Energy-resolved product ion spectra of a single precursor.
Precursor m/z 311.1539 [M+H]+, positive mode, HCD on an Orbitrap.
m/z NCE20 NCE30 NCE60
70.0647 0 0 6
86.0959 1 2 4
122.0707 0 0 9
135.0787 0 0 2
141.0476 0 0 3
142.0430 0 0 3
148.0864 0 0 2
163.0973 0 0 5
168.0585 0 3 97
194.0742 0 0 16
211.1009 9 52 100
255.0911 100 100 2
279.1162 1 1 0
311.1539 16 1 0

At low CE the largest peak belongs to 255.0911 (C10H15N4O2S+); by high CE, 211.1009 (C9H15N4S+) is largest.
Molecular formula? C14H22N4O2S
Compound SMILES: CSc1nccc(N2CCN(C(=O)OC(C)(C)C)CC2)n1
